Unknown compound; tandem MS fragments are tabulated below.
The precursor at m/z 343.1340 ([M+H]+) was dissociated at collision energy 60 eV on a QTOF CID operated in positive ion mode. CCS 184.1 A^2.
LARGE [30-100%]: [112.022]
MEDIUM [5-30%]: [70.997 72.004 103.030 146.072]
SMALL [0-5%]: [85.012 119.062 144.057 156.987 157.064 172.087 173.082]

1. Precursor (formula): C16H19N6OS+
2. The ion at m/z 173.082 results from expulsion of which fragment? C7H10N2OS
3. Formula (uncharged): C16H18N6OS
4. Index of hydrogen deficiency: 11
5. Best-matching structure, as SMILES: Cc1csc(CNC(=O)N2CCN(c3cc(C#N)ccn3)CC2)n1
